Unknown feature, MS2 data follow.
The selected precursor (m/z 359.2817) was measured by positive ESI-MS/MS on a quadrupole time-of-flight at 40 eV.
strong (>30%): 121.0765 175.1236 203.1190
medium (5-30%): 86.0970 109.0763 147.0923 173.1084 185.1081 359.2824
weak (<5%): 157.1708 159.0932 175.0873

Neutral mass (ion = [M+H]+): 359.2817 - 1.0073 = 358.2744 Da.
Even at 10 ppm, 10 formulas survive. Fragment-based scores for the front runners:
C18H35FN4O2 +0.1 ppm, 7%
C21H34N4O +3.2 ppm, 99%
C11H32F2N10O +4.4 ppm, 48%
C14H31FN10 +7.5 ppm, 26%
Of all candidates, C21H34N4O explains the product ions best (+3.2 ppm, RDBE 7).
Formulas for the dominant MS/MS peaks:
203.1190 C12H15N2O+, loss of C9H20N2
185.1081 C12H13N2+, loss of C9H22N2O
175.1236 C11H15N2+, loss of C10H20N2O
173.1084 C11H13N2+, loss of C10H22N2O
121.0765 C7H9N2+, loss of C14H26N2O
The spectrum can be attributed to diethyl({1-[1-(5-methylpyridin-2-yl)piperidine-4-carbonyl]pyrrolidin-3-yl}methyl)amine, C21H34N4O, CCN(CC)CC1CCN(C(=O)C2CCN(c3ccc(C)cn3)CC2)C1.
Exact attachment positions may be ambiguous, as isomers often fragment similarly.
